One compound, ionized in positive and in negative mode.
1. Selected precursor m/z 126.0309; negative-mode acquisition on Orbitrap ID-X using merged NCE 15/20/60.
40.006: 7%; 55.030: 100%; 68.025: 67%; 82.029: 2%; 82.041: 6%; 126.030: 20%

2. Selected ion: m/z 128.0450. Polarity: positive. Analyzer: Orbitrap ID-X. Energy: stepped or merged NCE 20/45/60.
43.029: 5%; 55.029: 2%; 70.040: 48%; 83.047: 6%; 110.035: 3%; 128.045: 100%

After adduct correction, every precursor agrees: 127.0382 from 126.0309 as [M-H]-; 127.0377 from 128.0450 as [M+H]+.
Formula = C4H5N3O2
Fragments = from the [M-H]- precursor, 82.041 C3H4N3-, 68.025 C2H2N3-
Smiles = O=C(O)Cn1cnnc1
